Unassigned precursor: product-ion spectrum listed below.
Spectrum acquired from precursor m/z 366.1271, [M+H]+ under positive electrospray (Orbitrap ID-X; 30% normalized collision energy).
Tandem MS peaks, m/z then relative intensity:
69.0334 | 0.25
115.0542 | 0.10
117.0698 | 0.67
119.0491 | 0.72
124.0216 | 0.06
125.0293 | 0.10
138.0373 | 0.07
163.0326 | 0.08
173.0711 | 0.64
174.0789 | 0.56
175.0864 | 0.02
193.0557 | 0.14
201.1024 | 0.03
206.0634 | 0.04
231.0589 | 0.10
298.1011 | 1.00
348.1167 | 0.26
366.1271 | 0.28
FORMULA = C20H19N3O2S
CLASS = Benzenoids > Benzene and substituted derivatives > Anilides
GROUPS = amide, thioether, benzene ring
NAME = N-[4-({[5-(2-METHYLPHENYL)-1,3,4-OXADIAZOL-2-YL]METHYL}SULFANYL)PHENYL]CYCLOPROPANECARBOXAMIDE
SMILES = Cc1ccccc1-c1nnc(CSc2ccc(NC(=O)C3CC3)cc2)o1
